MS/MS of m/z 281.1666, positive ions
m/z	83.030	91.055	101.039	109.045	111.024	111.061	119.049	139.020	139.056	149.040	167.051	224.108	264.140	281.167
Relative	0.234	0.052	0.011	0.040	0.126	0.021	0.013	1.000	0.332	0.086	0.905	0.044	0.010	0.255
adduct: [M+H]+
candidate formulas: C17H25ClO (-0.2 ppm), C15H21FN2O2 (+2.2 ppm), C13H26FO3P (-3.7 ppm), C15H24N2OS (-5.7 ppm); 13 CHNOPSFCl formulas within 10 ppm
formula: C15H21FN2O2
precursor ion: C15H22FN2O2+
fragments: 224.108 C12H15FNO2+; 167.051 C9H8FO2+; 149.040 C9H6FO+; 139.056 C8H8FO+; 139.020 C7H4FO2+; 111.024 C6H4FO+; 109.045 C7H6F+; 83.030 C5H4F+
rdbe: 6
groups: amide; secondary amine; benzene ring; piperazine; aryl fluoride
name: 1-(2-ethoxy-3-fluorobenzoyl)-3,5-dimethylpiperazine
smiles: O=C(c1cccc(F)c1OCC)N1CC(C)NC(C)C1
instrument: Bruker timsTOF Pro 2
collision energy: stepped 20/40/60 eV
ccs: 162.0
